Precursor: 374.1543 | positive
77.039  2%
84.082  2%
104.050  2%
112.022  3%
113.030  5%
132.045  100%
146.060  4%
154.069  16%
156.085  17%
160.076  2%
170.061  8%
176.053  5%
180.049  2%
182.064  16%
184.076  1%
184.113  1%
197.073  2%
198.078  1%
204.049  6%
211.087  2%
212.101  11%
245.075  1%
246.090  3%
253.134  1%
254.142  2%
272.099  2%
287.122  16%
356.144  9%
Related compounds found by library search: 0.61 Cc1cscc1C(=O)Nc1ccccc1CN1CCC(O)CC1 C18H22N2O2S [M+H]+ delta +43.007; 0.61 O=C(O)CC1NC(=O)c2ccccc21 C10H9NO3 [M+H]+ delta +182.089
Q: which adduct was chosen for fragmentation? [M+H]+
Formula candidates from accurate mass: C14H26F2NO6P (+1.2 ppm), C17H17F2N7O (+2.0 ppm), C19H23N3O3S (+2.7 ppm), C16H27N3O3S2 (-6.3 ppm); 84 CHNOPSFCl formulas within 10 ppm
Formula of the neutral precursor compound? C19H23N3O3S
What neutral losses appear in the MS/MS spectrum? H2O (water) to 356.144
Proposed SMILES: s1c(CCCC)nc(C)c1C(=O)Nc1cccc(CN2CCOC2=O)c1
Instrument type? Bruker timsTOF Pro 2
Collision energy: 40 eV
CCS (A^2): 182.7
